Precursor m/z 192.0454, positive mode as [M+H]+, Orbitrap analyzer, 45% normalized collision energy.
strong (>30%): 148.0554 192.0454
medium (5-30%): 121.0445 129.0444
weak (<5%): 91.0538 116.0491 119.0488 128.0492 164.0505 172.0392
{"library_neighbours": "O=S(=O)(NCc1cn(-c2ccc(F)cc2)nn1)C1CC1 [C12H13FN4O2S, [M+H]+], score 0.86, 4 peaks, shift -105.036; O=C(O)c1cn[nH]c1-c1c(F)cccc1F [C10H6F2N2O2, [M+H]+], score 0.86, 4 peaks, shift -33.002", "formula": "C10H6FNO2", "groups": "carboxylic acid; benzene ring; pyridine; aryl fluoride", "smiles": "O=C(O)c1c(F)ccc2ccncc12"}
